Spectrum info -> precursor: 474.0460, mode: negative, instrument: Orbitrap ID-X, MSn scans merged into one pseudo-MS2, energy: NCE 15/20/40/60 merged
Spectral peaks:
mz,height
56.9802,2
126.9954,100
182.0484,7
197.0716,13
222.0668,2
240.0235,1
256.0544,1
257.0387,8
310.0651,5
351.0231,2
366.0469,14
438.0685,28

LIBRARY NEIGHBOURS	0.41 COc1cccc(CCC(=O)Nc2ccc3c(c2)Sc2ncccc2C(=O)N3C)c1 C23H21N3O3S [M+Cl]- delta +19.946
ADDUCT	[M+Cl]-
FORMULA	C22H18ClN3O3S
PRECURSOR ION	C22H18Cl2N3O3S-
SMILES	CC(Oc1cccc(Cl)c1)C(=O)Nc1ccc2c(c1)Sc1ncccc1C(=O)N2C
